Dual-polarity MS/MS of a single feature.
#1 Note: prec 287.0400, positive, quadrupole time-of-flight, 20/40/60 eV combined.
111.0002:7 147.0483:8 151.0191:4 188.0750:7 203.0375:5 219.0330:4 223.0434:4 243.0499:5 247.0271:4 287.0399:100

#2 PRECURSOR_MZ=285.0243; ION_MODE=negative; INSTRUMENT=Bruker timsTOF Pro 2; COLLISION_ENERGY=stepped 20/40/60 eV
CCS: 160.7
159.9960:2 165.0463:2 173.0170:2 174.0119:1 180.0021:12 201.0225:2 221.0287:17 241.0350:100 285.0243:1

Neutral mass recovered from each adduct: 286.0327 from 287.0400 as [M+H]+; 286.0316 from 285.0243 as [M-H]-.
formula: C12H9ClF2N2O2
fragments: from the [M+H]+ precursor, 247.0271 C12H8ClN2O2+, 243.0499 C11H10ClF2N2+, 223.0434 C11H9ClFN2+, 203.0375 C11H8ClN2+
smiles: Cc1nn(-c2ccccc2Cl)c(C(F)F)c1C(=O)O
